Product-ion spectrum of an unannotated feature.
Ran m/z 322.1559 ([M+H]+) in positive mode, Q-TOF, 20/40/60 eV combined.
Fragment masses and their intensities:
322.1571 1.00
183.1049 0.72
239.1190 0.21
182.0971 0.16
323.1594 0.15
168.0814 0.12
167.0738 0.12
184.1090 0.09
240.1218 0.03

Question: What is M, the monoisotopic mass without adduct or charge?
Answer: 321.1477
Question: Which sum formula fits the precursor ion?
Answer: C19H20N3O2+
Question: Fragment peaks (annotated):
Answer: 239.1190 C15H15N2O+, 183.1049 C13H13N+, 182.0971 C13H12N+, 168.0814 C12H10N+, 167.0738 C12H9N+
Question: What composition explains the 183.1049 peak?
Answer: C13H13N+
Question: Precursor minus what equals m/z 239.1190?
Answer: C4H5NO
Question: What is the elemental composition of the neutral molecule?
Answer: C19H19N3O2
Question: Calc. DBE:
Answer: 12
Question: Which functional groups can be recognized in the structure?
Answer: amide, alcohol, nitrile, benzene ring, pyridine
Question: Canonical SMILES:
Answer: C1N(C(=O)c2cc(C3CC3)nc3ccc(C)cc23)CC1(O)CC#N
Question: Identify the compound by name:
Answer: 2-[1-(2-cyclopropyl-6-methylquinoline-4-carbonyl)-3-hydroxyazetidin-3-yl]acetonitrile
